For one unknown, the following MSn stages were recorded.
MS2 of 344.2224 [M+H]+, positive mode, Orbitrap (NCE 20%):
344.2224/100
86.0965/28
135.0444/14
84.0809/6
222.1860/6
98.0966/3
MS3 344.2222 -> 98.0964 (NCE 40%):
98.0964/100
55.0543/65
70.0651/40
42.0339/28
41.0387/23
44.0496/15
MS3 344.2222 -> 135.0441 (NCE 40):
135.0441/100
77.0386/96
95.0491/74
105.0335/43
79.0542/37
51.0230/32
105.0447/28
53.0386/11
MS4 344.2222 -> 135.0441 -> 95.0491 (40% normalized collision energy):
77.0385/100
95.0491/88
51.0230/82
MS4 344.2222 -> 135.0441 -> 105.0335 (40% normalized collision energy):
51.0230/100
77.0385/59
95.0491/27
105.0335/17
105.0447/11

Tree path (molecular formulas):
C21H30NO3+ -(C15H18O3)-> C6H12N+
C21H30NO3+ -(C13H23NO)-> C8H7O2+ -(C2O)-> C6H7O+
C21H30NO3+ -(C13H23NO)-> C8H7O2+ -(CH2O)-> C7H5O+
Candidate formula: C21H29NO3
Best-matching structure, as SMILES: O=C(CCCCCCC=Cc1ccc2c(c1)OCO2)N1CCCCC1
Assigned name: Piperoleine B
